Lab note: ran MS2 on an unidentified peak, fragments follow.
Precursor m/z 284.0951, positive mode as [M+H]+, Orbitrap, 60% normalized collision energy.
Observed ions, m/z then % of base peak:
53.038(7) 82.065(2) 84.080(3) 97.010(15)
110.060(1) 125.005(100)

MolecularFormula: C13H17NO4S
Structure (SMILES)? COCc1ccsc1C(=O)N1CCCC(C(=O)O)C1
